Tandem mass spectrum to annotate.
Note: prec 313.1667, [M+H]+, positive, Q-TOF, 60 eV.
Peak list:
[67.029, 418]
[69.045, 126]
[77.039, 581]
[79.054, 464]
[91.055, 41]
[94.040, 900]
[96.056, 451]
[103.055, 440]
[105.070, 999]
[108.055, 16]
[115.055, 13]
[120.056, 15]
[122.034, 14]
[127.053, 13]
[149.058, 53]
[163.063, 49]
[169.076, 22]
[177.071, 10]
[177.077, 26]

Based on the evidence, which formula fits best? C17H20N4O2. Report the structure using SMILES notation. O=C(c1nccnc1N)N(CCc1ccccc1)C1CCOC1.
